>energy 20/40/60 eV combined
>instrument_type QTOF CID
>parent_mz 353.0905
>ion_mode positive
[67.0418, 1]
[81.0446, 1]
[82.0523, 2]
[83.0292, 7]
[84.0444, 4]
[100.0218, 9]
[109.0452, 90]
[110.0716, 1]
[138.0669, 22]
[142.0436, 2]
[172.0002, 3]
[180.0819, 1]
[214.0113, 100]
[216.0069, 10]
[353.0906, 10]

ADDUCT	[M+H]+
FORMULA	C15H17FN4OS2
SMILES	C=CCNc1nnc(SCC(=O)N(C)Cc2ccc(F)cc2)s1
